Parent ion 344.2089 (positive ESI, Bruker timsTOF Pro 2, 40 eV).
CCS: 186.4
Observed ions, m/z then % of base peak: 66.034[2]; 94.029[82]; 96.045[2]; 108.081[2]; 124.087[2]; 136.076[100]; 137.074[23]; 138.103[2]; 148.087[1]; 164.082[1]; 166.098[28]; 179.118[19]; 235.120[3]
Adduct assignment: [M+H]+
So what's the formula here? C18H25N5O2
Can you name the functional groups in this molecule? amide, morpholine, pyrimidine
Name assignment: N,N-dimethyl-4-{4-[1-(propan-2-yl)-1H-pyrrole-2-carbonyl]morpholin-2-yl}pyrimidin-2-amine
SMILES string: CC(C)n1cccc1C(=O)N1CCOC(c2ccnc(N(C)C)n2)C1
